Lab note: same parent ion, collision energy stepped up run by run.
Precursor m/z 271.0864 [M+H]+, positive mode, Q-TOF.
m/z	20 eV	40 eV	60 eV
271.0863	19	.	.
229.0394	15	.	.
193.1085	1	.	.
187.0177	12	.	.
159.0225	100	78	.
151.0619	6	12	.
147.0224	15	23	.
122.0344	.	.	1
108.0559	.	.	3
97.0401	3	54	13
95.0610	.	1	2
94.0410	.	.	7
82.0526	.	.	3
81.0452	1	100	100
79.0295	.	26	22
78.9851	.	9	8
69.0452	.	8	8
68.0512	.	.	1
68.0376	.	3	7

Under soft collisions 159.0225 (C5H7N2O2S+) leads; under hard collisions 81.0452 (C4H5N2+) leads.
{"fragments": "229.0394 C7H9N4O3S+, 159.0225 C5H7N2O2S+, 151.0619 C6H7N4O+, 147.0224 C4H7N2O2S+, 97.0401 C4H5N2O+, 81.0452 C4H5N2+, 79.0295 C4H3N2+", "formula": "C10H14N4O3S", "smiles": "c1(S(C)(=O)=O)nccn1Cc1nc(C(C)C)no1"}
